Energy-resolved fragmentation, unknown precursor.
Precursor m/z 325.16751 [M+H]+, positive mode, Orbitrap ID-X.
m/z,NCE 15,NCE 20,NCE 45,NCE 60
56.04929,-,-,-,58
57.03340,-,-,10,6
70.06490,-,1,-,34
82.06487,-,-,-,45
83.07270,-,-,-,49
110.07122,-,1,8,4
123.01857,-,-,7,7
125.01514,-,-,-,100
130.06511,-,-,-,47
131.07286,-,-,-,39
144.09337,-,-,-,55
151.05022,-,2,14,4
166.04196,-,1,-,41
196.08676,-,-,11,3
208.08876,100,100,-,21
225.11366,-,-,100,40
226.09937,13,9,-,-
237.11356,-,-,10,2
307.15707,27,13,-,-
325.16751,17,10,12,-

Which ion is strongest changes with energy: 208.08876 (C12H15ClN+) at the low end, 125.01514 (C7H6Cl+) at the high end.
Formula: C17H25ClN2O2
Smiles: CC(C)CNC(=O)N1CCC(C(O)c2ccc(Cl)cc2)CC1
